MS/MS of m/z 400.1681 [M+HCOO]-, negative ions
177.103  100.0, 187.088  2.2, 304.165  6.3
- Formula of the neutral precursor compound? C17H23F2N3O3
- Note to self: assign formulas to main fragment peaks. 177.103 C10H13N2O-
- rdbe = 7
- SMILES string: O=C(NC1CCOCC1)NC1CCN(c2ccccc2OC(F)F)C1
- Compound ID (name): 3-{1-[2-(difluoromethoxy)phenyl]pyrrolidin-3-yl}-1-(oxan-4-yl)urea
- Instrument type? Bruker timsTOF Pro 2
- Collision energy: 40 eV
- CCS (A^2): 193.6
